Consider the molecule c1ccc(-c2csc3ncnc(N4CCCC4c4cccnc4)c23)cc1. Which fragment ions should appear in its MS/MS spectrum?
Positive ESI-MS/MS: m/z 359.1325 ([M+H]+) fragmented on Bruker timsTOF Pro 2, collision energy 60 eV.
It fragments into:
<peaks>
(103.0546 9) "C8H7+"
(106.0657 7) "C7H8N+"
(115.0548 50) "C9H7+"
(117.0579 100) "C8H7N+"
(130.0654 73) "C9H8N+"
(132.0809 45) "C9H10N+"
(180.0682 11)
(186.0375 8)
(196.0220 7) "C12H6NS+"
(211.0332 18) "C12H7N2S+"
(213.0480 12) "C12H9N2S+"
(228.0591 10) "C12H10N3S+"
(240.0593 59) "C13H10N3S+"
(252.0589 14) "C14H10N3S+"
</peaks>
CCS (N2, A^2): 181.6
